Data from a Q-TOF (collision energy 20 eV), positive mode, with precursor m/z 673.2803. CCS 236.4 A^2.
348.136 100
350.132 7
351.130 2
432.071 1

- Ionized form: [2M+Na]+
- Mass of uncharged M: 325.1460
- Empirical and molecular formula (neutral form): C15H23N3O3S
- Total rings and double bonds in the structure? 6
